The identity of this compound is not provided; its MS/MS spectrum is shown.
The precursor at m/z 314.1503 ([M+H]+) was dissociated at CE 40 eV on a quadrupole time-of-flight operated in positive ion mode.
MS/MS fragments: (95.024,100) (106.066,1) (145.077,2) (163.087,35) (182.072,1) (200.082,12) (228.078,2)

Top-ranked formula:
C17H19N3O3
Which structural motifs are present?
carboxylic acid, amide, benzene ring, pyrazole
SMILES:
C(=O)(Nc1cccc(CC(=O)O)c1)c1ccn(C2CCCC2)n1
Title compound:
2-[3-(1-cyclopentyl-1H-pyrazole-3-amido)phenyl]acetic acid
